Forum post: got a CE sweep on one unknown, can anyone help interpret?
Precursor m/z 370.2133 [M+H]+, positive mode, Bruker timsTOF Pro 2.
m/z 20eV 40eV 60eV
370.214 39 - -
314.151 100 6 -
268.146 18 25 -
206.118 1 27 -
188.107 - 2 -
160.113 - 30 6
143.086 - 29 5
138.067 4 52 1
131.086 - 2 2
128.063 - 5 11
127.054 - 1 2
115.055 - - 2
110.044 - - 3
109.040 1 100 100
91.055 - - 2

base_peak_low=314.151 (C17H20N3O3+); base_peak_high=109.040 (C5H5N2O+)
{"formula": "C21H27N3O3", "smiles": "c1cccc(C2(C(=O)O)CCN(C(=O)c3cc(C)n(C(C)(C)C)n3)CC2)c1", "name": "1-(1-tert-butyl-5-methyl-1H-pyrazole-3-carbonyl)-4-phenylpiperidine-4-carboxylic acid"}
